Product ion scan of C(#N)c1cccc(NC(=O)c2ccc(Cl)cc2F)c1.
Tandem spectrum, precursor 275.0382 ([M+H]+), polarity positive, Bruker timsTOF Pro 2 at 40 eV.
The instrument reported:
peaks <- data.frame(peak_mz = c(108.984, 128.992, 156.986),
  rel = c(63, 241, 1000))
CCS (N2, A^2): 162.6
